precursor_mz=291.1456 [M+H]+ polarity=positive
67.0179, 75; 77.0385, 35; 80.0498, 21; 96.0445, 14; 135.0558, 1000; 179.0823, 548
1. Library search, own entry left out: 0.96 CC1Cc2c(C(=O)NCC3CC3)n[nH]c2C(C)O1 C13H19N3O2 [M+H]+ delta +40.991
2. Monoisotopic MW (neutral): 290.1379
3. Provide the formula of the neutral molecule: C14H18N4O3
4. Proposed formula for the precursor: C14H19N4O3+
5. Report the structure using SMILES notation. Cc1cc(CNC(=O)c2n[nH]c3c2CC(C)OC3C)on1
6. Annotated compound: rac-(5R,7S)-5,7-dimethyl-N-[(3-methyl-1,2-oxazol-5-yl)methyl]-1H,4H,5H,7H-pyrano[3,4-c]pyrazole-3-carboxamide
7. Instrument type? Bruker timsTOF Pro 2
8. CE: 40 eV
9. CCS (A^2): 169.8
